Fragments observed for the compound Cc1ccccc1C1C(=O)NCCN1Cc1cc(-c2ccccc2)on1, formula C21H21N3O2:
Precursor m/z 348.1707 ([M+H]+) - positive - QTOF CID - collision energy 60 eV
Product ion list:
less abundant (5–30 %): 79.054 [C6H7+]	91.055 [C7H7+]	93.070 [C7H9+]	115.055 [C9H7+]	118.066 [C8H8N+]	119.086	120.082 [C8H10N+]	130.065 [C9H8N+]	132.081 [C9H10N+]	144.081 [C10H10N+]	146.097 [C10H12N+]	147.093 [C9H11N2+]	160.076 [C10H10NO+]	169.076 [C11H9N2+]	175.087 [C10H11N2O+]
abundant (> 30 %): 77.039 [C6H5+]	103.055 [C8H7+]	105.034	105.070 [C8H9+]
Collision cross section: 188.2
